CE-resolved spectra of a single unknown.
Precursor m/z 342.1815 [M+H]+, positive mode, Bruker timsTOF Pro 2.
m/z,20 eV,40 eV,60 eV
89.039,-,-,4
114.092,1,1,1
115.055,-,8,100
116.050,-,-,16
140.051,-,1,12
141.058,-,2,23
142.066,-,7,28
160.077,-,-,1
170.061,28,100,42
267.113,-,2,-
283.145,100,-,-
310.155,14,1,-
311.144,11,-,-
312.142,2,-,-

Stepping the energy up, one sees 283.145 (C17H19N2O2+) lose its lead to 115.055 (C9H7+).
Determine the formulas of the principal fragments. 310.155 C18H20N3O2+, 283.145 C17H19N2O2+, 170.061 C11H8NO+, 142.066 C10H8N+, 141.058 C10H7N+, 140.051 C10H6N+, 116.050 C8H6N+, 115.055 C9H7+. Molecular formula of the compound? C19H23N3O3. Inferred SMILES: CNC(=O)C1(COC)CCCN1C(=O)c1ccc(C2(C#N)CC2)cc1.
